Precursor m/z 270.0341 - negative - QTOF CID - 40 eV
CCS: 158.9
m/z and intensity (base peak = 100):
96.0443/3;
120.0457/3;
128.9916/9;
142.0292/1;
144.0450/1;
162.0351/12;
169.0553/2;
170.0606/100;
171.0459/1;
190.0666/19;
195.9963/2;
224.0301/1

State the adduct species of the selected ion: [M-H]-. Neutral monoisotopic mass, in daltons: 271.0411. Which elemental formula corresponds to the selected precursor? C12H10ClFNO3-. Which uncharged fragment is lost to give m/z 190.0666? CHClO2. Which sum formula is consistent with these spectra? C12H11ClFNO3. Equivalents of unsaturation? 7. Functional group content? carboxylic acid; amide; benzene ring; pyrrolidine; aryl fluoride; aryl chloride. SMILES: O=C(O)C1CCCN1C(=O)c1ccc(F)c(Cl)c1. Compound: (2R)-1-(3-chloro-4-fluorobenzoyl)pyrrolidine-2-carboxylic acid.
